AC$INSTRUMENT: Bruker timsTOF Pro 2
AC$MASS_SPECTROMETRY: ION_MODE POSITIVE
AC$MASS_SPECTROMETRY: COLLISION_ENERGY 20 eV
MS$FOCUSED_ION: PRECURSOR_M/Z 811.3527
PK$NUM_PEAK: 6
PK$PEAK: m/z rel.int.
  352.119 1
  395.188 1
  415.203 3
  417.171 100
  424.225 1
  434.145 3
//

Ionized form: [2M+Na]+. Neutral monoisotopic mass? 394.1805. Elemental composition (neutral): C22H23FN4O2.
